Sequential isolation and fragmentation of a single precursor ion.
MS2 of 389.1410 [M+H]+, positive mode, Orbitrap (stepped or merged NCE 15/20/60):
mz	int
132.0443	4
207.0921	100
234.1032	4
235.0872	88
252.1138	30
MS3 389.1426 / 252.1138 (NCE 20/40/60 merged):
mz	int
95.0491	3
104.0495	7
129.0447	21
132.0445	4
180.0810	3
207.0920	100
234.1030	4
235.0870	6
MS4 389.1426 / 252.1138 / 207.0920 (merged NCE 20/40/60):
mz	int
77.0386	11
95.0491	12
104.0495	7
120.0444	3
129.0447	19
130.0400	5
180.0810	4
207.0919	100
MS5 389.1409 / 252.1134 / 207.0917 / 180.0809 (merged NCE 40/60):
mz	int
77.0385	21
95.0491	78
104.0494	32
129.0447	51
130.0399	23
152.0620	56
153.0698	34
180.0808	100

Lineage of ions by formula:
C22H18FN4O2+, minus C7H4FNO gives C15H14N3O+, minus CH3NO gives C14H11N2+, minus CHN gives C13H10N+
So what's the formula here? C22H17FN4O2. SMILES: O=C(Nc1ccccc1F)NC1N=C(c2ccccc2)c2ccccc2NC1=O.
